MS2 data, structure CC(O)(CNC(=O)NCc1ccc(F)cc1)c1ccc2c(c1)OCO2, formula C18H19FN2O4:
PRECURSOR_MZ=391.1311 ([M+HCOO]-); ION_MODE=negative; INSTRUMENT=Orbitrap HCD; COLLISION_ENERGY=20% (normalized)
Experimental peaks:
41.998 4
44.998 100
72.045 2
194.081 10
220.060 17
345.123 36
